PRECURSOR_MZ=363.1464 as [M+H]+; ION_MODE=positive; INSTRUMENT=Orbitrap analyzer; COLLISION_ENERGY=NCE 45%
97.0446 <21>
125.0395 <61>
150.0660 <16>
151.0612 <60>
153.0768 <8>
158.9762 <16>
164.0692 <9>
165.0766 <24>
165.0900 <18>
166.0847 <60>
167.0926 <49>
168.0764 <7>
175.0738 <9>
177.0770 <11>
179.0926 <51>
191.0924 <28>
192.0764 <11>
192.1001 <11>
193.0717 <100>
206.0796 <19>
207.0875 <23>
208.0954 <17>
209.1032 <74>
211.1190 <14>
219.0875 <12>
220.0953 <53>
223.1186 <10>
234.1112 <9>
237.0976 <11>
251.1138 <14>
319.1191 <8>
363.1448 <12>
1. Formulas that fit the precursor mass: C17H19FN4O4 (+0.2 ppm), C18H23N2O4P (-1.2 ppm), C17H27FO3S2 (+1.5 ppm); 48 CHNOPSFCl formulas within 5 ppm
2. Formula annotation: C17H19FN4O4
3. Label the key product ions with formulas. 220.0953 C10H12N4O2+, 209.1032 C9H13N4O2+, 193.0717 C8H9N4O2+, 179.0926 C8H11N4O+, 167.0926 C7H11N4O+, 166.0847 C7H10N4O+, 151.0612 C6H7N4O+, 125.0395 C7H6FO+
4. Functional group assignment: amide; benzene ring; morpholine; aryl fluoride
5. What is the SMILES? C(=O)(COc1ccc(F)cc1)Nc1cnn(C)c(=O)c1N1CCOCC1
